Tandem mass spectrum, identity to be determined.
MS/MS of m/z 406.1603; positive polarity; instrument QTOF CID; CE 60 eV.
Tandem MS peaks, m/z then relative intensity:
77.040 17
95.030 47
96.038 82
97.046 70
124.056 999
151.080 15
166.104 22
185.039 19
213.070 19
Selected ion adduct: [M+H]+. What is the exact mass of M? 405.1522. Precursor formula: C20H25FN3O3S+. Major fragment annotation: 124.056 C7H7FN+, 97.046 C6H6F+, 95.030 C6H4F+. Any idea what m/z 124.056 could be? C7H7FN+. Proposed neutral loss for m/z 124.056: C13H18N2O3S. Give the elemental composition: C20H24FN3O3S. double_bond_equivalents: 10. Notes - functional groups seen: amide; aniline nitrogen; sulfonamide; benzene ring; aryl fluoride. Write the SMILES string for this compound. CC(C)N(CC(=O)N1c2ccc(S(N)(=O)=O)cc2CC1C)c1ccc(F)cc1.
